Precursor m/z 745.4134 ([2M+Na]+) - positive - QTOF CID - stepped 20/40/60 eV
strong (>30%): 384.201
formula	C18H27N5O3
